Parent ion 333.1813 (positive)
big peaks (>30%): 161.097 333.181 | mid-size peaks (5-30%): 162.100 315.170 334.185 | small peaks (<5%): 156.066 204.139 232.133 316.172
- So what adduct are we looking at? [M+H-H2O]+
- Neutral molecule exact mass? 350.1842
- Candidate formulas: C18H26N2O5 (+1.2 ppm), C13H27ClN6O3 (+3.6 ppm), C13H27ClF4N4 (-4.1 ppm); 44 CHNOPSFCl formulas within 10 ppm
- Composition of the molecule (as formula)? C18H26N2O5
- Any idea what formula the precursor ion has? C18H25N2O4+
- Which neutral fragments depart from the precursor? H2O (water) to 315.170
- Connectivity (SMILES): CC(NC(=O)c1ccc(C(C)(C)C)cc1)C(=O)NC(C(=O)O)C(C)O
- Instrument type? Bruker timsTOF Pro 2
- Energy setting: 20 eV
- CCS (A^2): 189.4
